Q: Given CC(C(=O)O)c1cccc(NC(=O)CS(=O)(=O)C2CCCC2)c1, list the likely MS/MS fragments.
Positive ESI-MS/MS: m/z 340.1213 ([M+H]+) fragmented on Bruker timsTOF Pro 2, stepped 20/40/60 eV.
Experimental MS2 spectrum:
<103.0541, 15>,
<117.0699, 16>,
<120.0812, 95>,
<143.0737, 10>,
<144.0817, 16>,
<146.0606, 23>,
<160.0755, 16>,
<161.0837, 13>,
<162.0917, 51>,
<166.0320, 11>,
<226.0536, 18>,
<294.1164, 100>
Ion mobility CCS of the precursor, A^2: 182.2
